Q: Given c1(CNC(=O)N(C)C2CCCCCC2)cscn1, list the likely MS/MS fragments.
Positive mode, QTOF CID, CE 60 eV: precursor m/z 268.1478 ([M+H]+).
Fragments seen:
69.070 4
70.995 35
97.102 9
98.007 100
CCS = 164.4
